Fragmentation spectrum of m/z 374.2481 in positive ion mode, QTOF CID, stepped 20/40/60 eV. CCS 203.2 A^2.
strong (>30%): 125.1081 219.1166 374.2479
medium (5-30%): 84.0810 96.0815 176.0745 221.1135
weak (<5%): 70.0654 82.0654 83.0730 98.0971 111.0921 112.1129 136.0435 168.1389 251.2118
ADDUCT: [M+H]+
FORMULA: C18H35N3O3S
SMILES: CCS(=O)(=O)N(C)C1CCN(CCC(=O)NCC2CCCCC2)CC1
